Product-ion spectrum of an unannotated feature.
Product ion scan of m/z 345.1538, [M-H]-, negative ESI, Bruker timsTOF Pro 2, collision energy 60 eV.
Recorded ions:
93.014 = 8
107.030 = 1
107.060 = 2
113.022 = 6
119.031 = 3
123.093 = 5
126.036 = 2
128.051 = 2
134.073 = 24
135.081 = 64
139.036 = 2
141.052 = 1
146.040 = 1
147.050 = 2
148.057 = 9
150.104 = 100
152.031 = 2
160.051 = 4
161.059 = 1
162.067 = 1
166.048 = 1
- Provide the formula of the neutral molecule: C18H20F2N4O
- Can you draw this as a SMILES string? n1cc(NC(=O)N2CCc3c(F)ccc(F)c3C2)cnc1C(C)(C)C
